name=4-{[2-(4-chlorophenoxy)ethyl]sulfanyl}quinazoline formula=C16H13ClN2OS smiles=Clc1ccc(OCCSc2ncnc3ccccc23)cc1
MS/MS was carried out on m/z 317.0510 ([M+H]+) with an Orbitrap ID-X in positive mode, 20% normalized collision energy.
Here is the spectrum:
162.0246 7 C8H6N2S+
163.0323 15 C8H7N2S+
317.0510 100 C16H14ClN2OS+
